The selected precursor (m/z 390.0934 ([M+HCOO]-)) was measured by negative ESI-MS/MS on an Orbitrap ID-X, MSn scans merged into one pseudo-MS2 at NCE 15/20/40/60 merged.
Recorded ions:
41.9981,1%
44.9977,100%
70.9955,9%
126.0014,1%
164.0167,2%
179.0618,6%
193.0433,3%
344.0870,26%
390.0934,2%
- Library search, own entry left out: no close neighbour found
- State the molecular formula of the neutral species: C17H16FN3O2S
- Ion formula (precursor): C18H17FN3O4S-
- Assign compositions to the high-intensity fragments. 344.0870 C17H15FN3O2S-, 193.0433 C9H9N2OS-
- What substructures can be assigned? urea, benzene ring, furan, thiazole, aryl fluoride
- Translate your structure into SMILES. Cc1nc(-c2ccco2)sc1CNC(=O)NCc1ccc(F)cc1
